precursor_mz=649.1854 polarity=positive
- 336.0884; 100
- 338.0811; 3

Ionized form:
[2M+Na]+
Q: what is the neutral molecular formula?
C14H19NO5S
Formula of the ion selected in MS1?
C28H38N2NaO10S2+
Assign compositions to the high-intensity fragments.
336.0884 C14H19NNaO5S+
Instrument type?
Bruker timsTOF Pro 2
Collision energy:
20/40/60 eV combined
CCS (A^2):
243.6
